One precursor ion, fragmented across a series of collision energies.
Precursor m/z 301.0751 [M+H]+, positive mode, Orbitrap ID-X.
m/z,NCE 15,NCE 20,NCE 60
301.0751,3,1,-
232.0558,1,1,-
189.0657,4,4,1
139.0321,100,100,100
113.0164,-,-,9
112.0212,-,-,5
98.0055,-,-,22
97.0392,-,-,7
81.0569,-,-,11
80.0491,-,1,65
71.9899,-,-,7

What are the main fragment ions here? 139.0321 C6H7N2S+
Composition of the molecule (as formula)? C14H12N4O2S
Please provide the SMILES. N#Cc1cccc(NC(=O)OCCSc2ncccn2)c1
